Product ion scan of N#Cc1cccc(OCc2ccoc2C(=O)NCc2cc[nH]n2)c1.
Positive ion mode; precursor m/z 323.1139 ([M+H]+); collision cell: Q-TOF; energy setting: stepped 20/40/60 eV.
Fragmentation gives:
x: 81.0459, ab: 87, assignment: C4H5N2+
x: 124.0405, ab: 12, assignment: C6H6NO2+
x: 133.0769, ab: 9
x: 161.0720, ab: 49
x: 176.0827, ab: 7, assignment: C9H10N3O+
x: 186.0670, ab: 9, assignment: C10H8N3O+
x: 204.0775, ab: 100, assignment: C10H10N3O2+
x: 323.1153, ab: 19, assignment: C17H15N4O3+
